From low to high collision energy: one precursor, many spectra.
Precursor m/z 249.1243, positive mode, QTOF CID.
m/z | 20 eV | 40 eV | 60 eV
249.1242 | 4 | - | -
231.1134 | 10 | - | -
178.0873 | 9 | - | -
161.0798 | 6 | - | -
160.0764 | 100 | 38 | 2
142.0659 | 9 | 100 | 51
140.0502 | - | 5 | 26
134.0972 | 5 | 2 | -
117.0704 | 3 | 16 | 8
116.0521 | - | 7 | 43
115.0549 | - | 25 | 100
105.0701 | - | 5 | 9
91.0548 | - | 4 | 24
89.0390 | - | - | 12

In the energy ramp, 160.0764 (C10H10NO+) starts as the base peak and 115.0549 (C9H7+) ends as it.
So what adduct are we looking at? [M+H]+. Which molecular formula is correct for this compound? C13H16N2O3. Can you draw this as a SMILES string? c1ccc2c(c1)CN(C(=O)NCCC(=O)O)CC2.
